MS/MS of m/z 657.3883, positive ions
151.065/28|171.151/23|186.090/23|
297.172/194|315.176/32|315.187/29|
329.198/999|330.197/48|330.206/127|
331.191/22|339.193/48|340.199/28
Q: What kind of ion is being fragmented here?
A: [2M+H]+
Q: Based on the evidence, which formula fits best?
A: C18H24N4O2
Q: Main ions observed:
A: 329.198 C18H25N4O2+; 297.172 C17H21N4O+
Q: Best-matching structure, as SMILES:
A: COCc1ccccc1C(=O)N1CCn2c(C(C)C)nnc2C1C
Q: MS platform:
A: Bruker timsTOF Pro 2
Q: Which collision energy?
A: stepped 20/40/60 eV
Q: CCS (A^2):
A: 241.6
